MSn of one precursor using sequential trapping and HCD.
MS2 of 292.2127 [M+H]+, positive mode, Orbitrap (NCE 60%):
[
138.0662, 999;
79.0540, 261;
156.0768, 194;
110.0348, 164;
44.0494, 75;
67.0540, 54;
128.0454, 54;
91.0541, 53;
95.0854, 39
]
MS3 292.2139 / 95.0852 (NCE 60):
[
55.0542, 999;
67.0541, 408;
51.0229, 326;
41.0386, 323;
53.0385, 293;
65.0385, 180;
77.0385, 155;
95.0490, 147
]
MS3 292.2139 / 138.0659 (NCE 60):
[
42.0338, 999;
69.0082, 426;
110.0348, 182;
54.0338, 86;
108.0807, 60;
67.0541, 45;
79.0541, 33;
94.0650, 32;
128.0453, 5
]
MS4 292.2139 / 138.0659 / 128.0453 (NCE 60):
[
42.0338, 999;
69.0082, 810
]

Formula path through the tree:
C15H26N5O+, minus C8H15N5O gives C7H11+
C15H26N5O+, minus C9H18N2 gives C6H8N3O+
Q: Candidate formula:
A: C15H25N5O
Q: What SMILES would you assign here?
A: CCn1nc(C)c(C(=O)N2CCC3(CCCN3C)CC2)n1
Q: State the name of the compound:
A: 8-(2-ethyl-5-methyl-2H-1,2,3-triazole-4-carbonyl)-1-methyl-1,8-diazaspiro[4.5]decane
